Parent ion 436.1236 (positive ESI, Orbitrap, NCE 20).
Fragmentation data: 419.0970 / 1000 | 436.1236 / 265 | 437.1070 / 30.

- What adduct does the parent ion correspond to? [M+H]+
- Can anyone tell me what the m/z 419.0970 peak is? C22H16FN4O2S+
- Parent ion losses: H3N (ammonia) to 419.0970
- Which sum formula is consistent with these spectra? C22H18FN5O2S
- Which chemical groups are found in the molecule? amide; benzene ring; thiophene; aryl fluoride
- Which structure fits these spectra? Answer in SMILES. C(Cc1cccc(C(N)=O)c1)NC(=O)c1nc(-c2cccs2)n(-c2cccc(F)c2)n1
